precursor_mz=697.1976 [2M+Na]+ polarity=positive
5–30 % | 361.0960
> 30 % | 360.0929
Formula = C16H14F3N3O2
Precursor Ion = C32H28F6N6NaO4+
Rdbe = 10
Instrument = Bruker timsTOF Pro 2
Collision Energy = 60 eV
Ccs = 234.0
